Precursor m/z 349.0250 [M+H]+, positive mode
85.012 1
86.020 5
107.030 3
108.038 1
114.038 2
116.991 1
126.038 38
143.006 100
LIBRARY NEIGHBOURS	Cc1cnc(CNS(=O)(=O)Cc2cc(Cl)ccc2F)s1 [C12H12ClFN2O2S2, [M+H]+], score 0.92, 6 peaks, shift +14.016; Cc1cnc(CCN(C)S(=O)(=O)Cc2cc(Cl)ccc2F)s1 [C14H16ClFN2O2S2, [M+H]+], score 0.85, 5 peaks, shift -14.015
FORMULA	C13H14ClFN2O2S2
PRECURSOR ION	C13H15ClFN2O2S2+
FRAGMENTS	143.006 C7H5ClF+; 107.030 C7H4F+
NAME	1-(3-chloro-4-fluorophenyl)-N-[(4,5-dimethyl-1,3-thiazol-2-yl)methyl]methanesulfonamide
SMILES	Cc1nc(CNS(=O)(=O)Cc2ccc(F)c(Cl)c2)sc1C
INSTRUMENT	Bruker timsTOF Pro 2
COLLISION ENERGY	40 eV
CCS	173.3
